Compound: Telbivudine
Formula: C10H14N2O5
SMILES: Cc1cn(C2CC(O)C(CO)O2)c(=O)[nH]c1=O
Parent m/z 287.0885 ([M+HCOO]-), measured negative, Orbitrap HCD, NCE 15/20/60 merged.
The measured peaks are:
Intense	44.998, 241.082 [C10H13N2O5-]
Moderate	41.998 [CNO-]
Faint	151.050
